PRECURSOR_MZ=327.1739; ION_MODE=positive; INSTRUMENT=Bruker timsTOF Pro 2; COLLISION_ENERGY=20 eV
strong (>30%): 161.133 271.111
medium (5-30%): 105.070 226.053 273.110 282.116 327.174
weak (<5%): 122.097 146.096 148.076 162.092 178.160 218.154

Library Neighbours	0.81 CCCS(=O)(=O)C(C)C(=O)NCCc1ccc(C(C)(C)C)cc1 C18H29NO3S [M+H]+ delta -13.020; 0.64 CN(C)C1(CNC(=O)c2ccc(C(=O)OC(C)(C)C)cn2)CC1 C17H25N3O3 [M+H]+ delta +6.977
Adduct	[M+H]+
Neutral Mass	326.1664
Formula	C16H26N2O3S
Name	N-[2-(4-tert-butylphenyl)ethyl]-2-(dimethylsulfamoyl)acetamide
Smiles	c1cc(CCNC(=O)CS(=O)(=O)N(C)C)ccc1C(C)(C)C
